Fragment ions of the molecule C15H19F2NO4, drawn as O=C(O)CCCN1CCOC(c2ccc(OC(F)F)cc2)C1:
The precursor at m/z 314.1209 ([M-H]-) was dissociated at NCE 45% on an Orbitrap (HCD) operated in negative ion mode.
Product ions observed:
strong (>30%): 185.0421 [C9H7F2O2-]
medium (5-30%): 41.0028 [C2HO-] 85.0292 [C4H5O2-] 93.0342 [C6H5O-] 117.0343 [C8H5O-] 119.0502 [C8H7O-] 121.0295 [C7H5O2-] 128.0715 [C6H10NO2-] 142.0874 [C7H12NO2-] 143.0313 [C7H5F2O-] 147.0690 [C9H9NO-] 157.0470 [C8H7F2O-] 198.0739 [C10H10F2NO-] 314.1221 [C15H18F2NO4-]
